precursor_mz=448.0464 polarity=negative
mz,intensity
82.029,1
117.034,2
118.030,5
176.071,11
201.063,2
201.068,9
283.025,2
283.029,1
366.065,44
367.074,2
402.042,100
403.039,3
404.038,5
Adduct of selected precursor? [M+HCOO]-. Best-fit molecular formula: C19H15Cl2N3O3. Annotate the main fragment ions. 402.042 C19H14Cl2N3O3-, 366.065 C19H13ClN3O3-, 176.071 C10H10NO2-, 118.030 C7H4NO-. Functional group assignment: amide; benzene ring; aryl chloride. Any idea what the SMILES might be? O=C(NC1CC1)c1cccc(OCc2nnc(-c3ccc(Cl)cc3Cl)o2)c1. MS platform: Bruker timsTOF Pro 2. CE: 20/40/60 eV combined. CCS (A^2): 199.6.
